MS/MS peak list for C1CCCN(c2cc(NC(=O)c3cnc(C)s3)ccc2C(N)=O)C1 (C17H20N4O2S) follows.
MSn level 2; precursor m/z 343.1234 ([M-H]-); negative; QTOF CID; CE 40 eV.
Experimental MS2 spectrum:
strong (>30%): 244.1091 98.0067
medium (5-30%): 325.1128 175.0380
